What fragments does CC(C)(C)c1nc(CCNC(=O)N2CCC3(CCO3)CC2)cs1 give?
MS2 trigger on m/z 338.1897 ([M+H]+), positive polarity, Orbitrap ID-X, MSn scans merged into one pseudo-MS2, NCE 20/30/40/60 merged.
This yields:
41.039	2
44.979	23
57.070	9
85.011	21
112.021	63
138.037	14
152.053	11
153.061	23
168.084	100
211.090	45
